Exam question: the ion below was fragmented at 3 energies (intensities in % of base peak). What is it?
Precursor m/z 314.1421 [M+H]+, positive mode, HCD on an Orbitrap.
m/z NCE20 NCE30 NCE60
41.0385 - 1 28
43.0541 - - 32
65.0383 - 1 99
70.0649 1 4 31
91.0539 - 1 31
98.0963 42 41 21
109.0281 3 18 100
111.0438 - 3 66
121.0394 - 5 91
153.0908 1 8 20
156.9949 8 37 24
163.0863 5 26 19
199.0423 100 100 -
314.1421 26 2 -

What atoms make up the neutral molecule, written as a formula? C15H23NO4S. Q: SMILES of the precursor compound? c1cc(OCCC)ccc1S(=O)(=O)N1CC(C)OC(C)C1.
